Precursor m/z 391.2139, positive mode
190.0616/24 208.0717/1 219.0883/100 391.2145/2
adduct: [M+H]+
candidate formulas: C23H26N4O2 (+2.7 ppm), C18H27ClN8 (+4.9 ppm), C15H33ClF2N4OS (+8.9 ppm); 74 CHNOPSFCl formulas within 10 ppm
formula: C23H26N4O2
fragments: 219.0883 C10H11N4O2+; 190.0616 C9H8N3O2+
groups: amide; benzene ring; pyridine; pyrazole
name: 1,7-dimethyl-5-{1-phenyl-2-azaspiro[3.5]nonane-2-carbonyl}-1H,4H,7H-pyrazolo[3,4-b]pyridin-4-one
smiles: Cn1cc(C(=O)N2CC3(CCCCC3)C2c2ccccc2)c(=O)c2cnn(C)c21
instrument: Bruker timsTOF Pro 2
collision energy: 20 eV
ccs: 193.9
